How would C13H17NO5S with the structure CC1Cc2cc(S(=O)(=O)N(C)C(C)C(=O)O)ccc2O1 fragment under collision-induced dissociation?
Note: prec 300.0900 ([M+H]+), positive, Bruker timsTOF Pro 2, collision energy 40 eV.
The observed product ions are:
n,mass,Int.,annotation
1,133.0656,1.000,C9H9O+
2,149.0605,0.426,
3,105.0708,0.187,C8H9+
4,103.0548,0.141,C8H7+
5,79.0547,0.121,C6H7+
6,77.0389,0.120,C6H5+
7,197.0277,0.103,C9H9O3S+
8,161.0711,0.061,
9,121.0657,0.040,C8H9O+
10,107.0511,0.021,
Collision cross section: 163.7
